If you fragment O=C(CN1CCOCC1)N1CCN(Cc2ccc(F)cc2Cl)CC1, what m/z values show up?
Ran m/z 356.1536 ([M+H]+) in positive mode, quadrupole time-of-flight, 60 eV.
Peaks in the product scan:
(70.065, 10) <C4H8N+>
(72.081, 6) <C4H10N+>
(100.076, 100) <C5H10NO+>
(143.006, 4) <C7H5ClF+>
CCS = 190.2
